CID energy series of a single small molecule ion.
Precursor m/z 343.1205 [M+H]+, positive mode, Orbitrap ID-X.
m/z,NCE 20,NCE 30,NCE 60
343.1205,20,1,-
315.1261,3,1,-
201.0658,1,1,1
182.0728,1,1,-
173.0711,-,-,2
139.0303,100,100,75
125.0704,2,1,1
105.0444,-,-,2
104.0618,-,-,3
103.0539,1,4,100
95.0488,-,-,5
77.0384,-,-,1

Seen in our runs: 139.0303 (C8H8Cl+) tops the low-energy scan, 103.0539 (C8H7+) tops the high-energy scan.
Question: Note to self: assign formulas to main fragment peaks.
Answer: 139.0303 C8H8Cl+; 103.0539 C8H7+
Question: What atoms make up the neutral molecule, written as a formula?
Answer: C19H19ClN2O2
Question: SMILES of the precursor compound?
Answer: Cc1ccc(N2C(=O)CC(NCCc3ccc(Cl)cc3)C2=O)cc1
